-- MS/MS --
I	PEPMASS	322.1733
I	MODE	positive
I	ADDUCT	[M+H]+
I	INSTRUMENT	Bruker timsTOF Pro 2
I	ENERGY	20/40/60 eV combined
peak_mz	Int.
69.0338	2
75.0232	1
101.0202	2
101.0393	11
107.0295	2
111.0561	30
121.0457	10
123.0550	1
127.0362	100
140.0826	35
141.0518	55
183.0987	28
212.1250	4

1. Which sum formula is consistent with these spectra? C17H21F2N3O
2. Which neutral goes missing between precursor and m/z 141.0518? C9H15N3O
3. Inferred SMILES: CC(C)(C)C(NCc1nnc(C2CC2)o1)c1ccc(F)cc1F
